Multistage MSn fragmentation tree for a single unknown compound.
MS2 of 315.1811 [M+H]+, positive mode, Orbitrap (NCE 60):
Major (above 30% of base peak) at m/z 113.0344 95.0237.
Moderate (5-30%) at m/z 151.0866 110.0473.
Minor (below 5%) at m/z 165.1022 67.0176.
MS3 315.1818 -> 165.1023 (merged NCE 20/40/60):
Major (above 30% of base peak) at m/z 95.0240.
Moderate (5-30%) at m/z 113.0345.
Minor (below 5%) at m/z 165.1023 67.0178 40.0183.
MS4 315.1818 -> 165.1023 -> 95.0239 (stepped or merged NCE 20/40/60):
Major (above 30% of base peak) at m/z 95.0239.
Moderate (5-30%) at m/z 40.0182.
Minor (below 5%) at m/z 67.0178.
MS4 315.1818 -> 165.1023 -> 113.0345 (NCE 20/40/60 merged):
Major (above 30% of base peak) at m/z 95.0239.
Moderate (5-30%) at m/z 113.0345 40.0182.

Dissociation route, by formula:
C17H23N4O2+ -(C8H10N2O)-> C9H13N2O+ -(C5H10)-> C4H3N2O+
Composition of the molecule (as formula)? C17H22N4O2. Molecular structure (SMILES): CCC(CC)n1nccc1C(=O)N1CC(C)Oc2ncccc21.
